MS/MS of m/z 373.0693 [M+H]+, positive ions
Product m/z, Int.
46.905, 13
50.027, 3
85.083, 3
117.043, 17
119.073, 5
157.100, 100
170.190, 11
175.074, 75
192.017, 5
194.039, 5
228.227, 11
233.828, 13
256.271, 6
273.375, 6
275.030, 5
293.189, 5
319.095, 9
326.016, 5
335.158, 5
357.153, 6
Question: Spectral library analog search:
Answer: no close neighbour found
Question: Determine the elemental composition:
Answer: C13H11F3N6O2S
Question: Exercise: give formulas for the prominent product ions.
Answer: 117.043 C7H5N2+
Question: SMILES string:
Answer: O=S(=O)(c1c[nH]c2ncccc12)N1CCn2c(nnc2C(F)(F)F)C1
Question: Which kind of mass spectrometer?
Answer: Bruker timsTOF Pro 2
Question: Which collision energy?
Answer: 20 eV
Question: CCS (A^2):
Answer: 196.9
